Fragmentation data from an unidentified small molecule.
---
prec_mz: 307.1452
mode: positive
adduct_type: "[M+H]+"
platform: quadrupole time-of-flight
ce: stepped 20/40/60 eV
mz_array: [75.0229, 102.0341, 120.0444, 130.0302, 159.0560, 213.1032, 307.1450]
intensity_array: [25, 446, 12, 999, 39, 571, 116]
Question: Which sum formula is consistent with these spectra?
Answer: C19H18N2O2
Question: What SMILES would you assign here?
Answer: N#Cc1ccc(C(=O)N2CCC(Oc3ccccc3)CC2)cc1
Question: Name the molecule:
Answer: 4-(4-phenoxypiperidine-1-carbonyl)benzonitrile
